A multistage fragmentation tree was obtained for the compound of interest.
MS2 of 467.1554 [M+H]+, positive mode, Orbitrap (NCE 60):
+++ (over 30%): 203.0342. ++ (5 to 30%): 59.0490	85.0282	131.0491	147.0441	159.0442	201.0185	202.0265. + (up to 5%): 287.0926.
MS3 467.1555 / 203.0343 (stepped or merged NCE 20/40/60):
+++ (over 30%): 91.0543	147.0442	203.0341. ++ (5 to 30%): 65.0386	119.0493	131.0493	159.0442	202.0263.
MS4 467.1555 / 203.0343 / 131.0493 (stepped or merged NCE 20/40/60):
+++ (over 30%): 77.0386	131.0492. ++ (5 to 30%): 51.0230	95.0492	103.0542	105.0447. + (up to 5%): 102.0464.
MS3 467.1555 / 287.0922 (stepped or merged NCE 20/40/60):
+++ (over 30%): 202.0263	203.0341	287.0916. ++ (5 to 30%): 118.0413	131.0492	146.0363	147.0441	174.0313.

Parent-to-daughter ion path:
C22H27O11+, minus C11H20O7 gives C11H7O4+
C22H27O11+, minus C6H12O6 gives C16H15O5+
Composition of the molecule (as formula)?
C22H26O11
Structure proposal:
CC(C)(OC1OC(CO)C(O)C(O)C1O)C(O)COc1c2ccoc2cc2oc(=O)ccc12
Isolated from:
Prangos pabularia
